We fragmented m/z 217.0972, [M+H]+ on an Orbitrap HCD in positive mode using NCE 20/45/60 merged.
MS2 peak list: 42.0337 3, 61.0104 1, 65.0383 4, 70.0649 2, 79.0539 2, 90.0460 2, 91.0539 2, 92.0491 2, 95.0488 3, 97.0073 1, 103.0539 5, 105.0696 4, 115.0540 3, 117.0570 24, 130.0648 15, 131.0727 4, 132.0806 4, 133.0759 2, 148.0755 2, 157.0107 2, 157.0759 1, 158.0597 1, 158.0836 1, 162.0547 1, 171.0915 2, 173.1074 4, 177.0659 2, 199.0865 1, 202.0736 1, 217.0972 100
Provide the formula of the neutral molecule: C12H12N2O2. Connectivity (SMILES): Cc1cc(C)nn1-c1ccc(C(=O)O)cc1.
